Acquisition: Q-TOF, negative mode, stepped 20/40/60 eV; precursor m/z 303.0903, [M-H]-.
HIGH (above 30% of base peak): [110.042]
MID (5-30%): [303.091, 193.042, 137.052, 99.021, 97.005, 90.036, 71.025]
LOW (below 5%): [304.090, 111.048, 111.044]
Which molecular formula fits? C14H13FN4O3. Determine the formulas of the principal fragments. 193.042 C9H6FN2O2-; 137.052 C7H6FN2-; 110.042 C6H5FN-. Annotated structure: O=C(NCc1nc(C2CC2)no1)C(=O)Nc1cccc(F)c1.
